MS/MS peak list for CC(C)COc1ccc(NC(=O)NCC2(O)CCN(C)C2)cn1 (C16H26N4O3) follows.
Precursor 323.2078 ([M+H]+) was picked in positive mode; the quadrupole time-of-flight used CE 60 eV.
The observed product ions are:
Abundant (over 30%): [119.0248 [C6H3N2O+] / 137.0358 [C6H5N2O2+] / 96.0814 [C6H10N+]]
Less abundant (5 to 30%): [84.0812 [C5H10N+] / 81.0578 [C5H7N+] / 80.0502 [C5H6N+] / 91.0296 [C5H3N2+]]
Low abundance (up to 5%): [82.0659 [C5H8N+]]
Collision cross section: 188.9
